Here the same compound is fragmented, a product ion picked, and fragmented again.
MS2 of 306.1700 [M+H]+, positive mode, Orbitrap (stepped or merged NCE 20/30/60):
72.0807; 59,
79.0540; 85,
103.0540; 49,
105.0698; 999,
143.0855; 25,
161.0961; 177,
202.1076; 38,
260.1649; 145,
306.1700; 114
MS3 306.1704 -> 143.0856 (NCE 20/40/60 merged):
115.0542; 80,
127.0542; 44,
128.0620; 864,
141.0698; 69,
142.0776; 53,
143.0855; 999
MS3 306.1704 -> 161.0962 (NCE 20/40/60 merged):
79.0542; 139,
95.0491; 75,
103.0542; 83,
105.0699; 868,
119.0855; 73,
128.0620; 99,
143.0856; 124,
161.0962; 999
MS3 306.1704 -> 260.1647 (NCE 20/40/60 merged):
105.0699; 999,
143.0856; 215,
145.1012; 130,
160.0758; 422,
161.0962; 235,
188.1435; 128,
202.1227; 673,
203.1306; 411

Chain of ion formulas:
C17H24NO4+ -(C6H13NO4)-> C11H11+
C17H24NO4+ -(C6H11NO3)-> C11H13O+
C17H24NO4+ -(CH2O2)-> C16H22NO2+
Neutral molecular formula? C17H23NO4. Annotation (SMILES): CCCN(Cc1ccc(C)cc1)C(=O)C1CCC(C(=O)O)O1.
